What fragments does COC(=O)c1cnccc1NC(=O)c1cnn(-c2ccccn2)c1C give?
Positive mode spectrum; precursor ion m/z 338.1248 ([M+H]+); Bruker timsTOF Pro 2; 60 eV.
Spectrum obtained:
78.0349 (100) <C5H4N+>
186.0669 (66) <C10H8N3O+>
145.0403 (40)
131.0611 (18)
105.0453 (5) <C6H5N2+>
158.0722 (5) <C9H8N3+>
130.0660 (3)
120.0562 (3)
121.0401 (3) <C6H5N2O+>
117.0452 (2)
122.0242 (2) <C6H4NO2+>
CCS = 183.1
